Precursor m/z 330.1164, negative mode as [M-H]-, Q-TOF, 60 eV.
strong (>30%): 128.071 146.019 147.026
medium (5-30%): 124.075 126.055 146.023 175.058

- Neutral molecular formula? C18H21NO3S
- Translate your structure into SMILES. c1cccc2c(CCCC(=O)N3CCC(C(=O)O)CC3)csc12
- Name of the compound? 1-[4-(1-benzothiophen-3-yl)butanoyl]piperidine-4-carboxylic acid
